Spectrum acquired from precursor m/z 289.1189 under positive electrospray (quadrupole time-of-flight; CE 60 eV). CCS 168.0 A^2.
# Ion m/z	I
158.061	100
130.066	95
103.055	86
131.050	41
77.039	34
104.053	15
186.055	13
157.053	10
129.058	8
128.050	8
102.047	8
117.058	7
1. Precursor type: [M+H]+
2. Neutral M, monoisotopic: 288.1110
3. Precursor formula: C15H17N2O4+
4. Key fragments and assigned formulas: 158.061 C10H8NO+, 130.066 C9H8N+, 77.039 C6H5+
5. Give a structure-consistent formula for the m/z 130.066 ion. C9H8N+
6. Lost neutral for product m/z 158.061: C5H9NO3
7. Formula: C15H16N2O4
8. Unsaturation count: 9
9. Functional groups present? ester; amide; methoxy; pyridine; furan
10. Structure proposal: COC(=O)C(C)NC(=O)c1ccc(-c2ccco2)nc1C
